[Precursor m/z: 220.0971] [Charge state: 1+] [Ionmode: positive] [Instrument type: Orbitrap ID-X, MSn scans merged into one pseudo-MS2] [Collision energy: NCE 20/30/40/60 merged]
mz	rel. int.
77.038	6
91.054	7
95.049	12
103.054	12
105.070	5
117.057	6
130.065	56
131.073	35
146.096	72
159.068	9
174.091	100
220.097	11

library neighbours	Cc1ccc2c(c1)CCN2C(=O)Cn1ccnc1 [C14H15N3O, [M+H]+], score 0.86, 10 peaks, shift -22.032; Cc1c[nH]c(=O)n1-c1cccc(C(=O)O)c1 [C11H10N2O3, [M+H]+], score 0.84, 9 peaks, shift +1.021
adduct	[M+H]+
formula	C12H13NO3
smiles	CN1C(=O)CC(C)(C(=O)O)c2ccccc21
